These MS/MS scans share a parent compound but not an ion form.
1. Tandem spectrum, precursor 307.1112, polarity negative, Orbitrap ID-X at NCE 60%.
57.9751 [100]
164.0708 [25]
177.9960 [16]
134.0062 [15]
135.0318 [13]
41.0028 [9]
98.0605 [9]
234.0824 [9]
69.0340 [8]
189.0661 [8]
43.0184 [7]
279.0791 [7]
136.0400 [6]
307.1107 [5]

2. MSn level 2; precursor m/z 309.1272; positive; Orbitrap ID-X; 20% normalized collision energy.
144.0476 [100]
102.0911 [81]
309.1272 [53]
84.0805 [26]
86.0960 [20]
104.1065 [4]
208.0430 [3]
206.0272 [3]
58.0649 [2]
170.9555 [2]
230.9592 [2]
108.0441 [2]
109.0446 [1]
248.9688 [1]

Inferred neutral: 308.1185 from 307.1112 as [M-H]-, 308.1199 from 309.1272 as [M+H]+
- Top-ranked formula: C15H20N2O3S
- Which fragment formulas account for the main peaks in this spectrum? from the [M-H]- precursor, 177.9960 C8H4NO2S-; 164.0708 C9H10NO2-; 135.0318 C7H5NO2-; 134.0062 C7H4NS-; 57.9751 CNS-
- Identify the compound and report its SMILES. CCOC(=O)c1ccc(NC(=S)N2CCC(O)CC2)cc1
